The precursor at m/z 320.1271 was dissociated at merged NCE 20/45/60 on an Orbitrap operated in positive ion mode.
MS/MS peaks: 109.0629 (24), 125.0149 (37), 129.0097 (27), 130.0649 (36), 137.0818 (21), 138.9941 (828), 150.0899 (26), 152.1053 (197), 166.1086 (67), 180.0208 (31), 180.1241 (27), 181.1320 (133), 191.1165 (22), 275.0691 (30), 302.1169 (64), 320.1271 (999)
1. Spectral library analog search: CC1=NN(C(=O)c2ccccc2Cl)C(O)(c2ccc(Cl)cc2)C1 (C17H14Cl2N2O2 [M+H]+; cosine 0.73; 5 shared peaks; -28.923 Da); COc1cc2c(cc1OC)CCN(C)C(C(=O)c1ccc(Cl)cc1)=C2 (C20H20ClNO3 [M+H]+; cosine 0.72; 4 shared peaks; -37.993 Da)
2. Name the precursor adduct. [M+H]+
3. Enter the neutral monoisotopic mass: 319.1200
4. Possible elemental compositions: C10H23F2N3O2S2 (-0.5 ppm), C15H18ClN5O (-0.5 ppm), C18H19F2NS (-2.5 ppm), C12H18F5NO3 (-2.7 ppm), C20H17NO3 (-3.2 ppm); 26 CHNOPSFCl formulas within 5 ppm
5. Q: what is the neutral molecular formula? C15H18ClN5O
6. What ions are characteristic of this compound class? 125.0149 = chlorobenzyl
7. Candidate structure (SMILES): CN(C)c1ncc(NC(=O)c2ccccc2Cl)c(N(C)C)n1
